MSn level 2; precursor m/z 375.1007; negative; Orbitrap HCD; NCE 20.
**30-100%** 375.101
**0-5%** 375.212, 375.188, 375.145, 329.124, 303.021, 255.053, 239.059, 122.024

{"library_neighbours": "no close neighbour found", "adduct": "[M-H]-", "candidate_formulas": "C13H27Cl2N2O4P (-1.5 ppm), C18H20N2O5S (-3.5 ppm), C15H22Cl2F4N2 (-4.4 ppm); 69 CHNOPSFCl formulas within 5 ppm", "formula": "C18H20N2O5S", "smiles": "CCN(CC)S(=O)(=O)c1ccc(NC(=O)c2ccc3c(c2)OCO3)cc1"}
